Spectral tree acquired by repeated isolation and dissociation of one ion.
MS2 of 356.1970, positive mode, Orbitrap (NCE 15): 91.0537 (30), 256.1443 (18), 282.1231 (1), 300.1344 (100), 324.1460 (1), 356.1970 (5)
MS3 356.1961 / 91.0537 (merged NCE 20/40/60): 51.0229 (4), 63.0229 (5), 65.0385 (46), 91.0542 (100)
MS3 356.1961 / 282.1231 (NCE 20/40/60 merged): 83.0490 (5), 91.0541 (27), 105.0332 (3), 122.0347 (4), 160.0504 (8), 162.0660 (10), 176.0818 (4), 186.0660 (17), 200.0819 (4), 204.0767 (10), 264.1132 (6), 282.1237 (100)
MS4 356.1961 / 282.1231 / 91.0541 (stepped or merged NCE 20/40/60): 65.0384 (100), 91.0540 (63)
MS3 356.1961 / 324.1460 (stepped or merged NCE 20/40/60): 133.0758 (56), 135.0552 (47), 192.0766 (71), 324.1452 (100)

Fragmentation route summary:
C20H26N3O3+, minus C13H19N3O3 gives C7H7+
C20H26N3O3+, minus C4H10O gives C16H16N3O2+, minus C9H9N3O2 gives C7H7+
C20H26N3O3+, minus CH6N gives C19H20N2O3+
What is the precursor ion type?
[M+H]+
What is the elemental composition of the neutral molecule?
C20H25N3O3
Can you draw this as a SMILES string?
c1c(C2CCC(=O)C2)nn(C(C)(C)C)c1NC(=O)OCc1ccccc1
